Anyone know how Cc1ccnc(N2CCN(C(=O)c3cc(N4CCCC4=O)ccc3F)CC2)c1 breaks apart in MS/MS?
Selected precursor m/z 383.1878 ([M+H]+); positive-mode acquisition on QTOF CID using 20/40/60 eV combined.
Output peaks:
INTENSE (>30%): [206.0619 [C11H9FNO2+] 383.1880 [C21H24FN4O2+] 178.0668 [C10H9FNO+]]
MODERATE (5-30%): [150.0353 [C8H5FNO+] 249.1037 [C13H14FN2O2+]]
FAINT (<5%): [135.0920 [C8H11N2+] 122.0403 [C7H5FN+] 205.0774 [C11H10FN2O+] 130.0652 [C9H8N+] 176.1188 [C10H14N3+] 135.0482 [C8H6FN+] 109.0448 [C7H6F+]]
CCS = 186.4
